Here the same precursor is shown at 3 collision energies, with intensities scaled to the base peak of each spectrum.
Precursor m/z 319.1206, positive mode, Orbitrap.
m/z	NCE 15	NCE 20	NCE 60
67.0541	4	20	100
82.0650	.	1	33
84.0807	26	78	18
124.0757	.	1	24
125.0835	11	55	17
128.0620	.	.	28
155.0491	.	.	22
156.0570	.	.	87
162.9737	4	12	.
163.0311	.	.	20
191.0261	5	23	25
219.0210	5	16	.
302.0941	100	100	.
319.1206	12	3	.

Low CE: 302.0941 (C17H17ClNO2+) most intense. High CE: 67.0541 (C5H7+) most intense.
Q: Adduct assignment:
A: [M+H]+
Q: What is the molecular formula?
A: C17H19ClN2O2
Q: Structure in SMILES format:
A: NC(CNC(=O)COc1ccc(Cl)c2ccccc12)C1CC1
Q: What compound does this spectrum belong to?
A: N-(2-amino-2-cyclopropylethyl)-2-[(4-chloronaphthalen-1-yl)oxy]acetamide
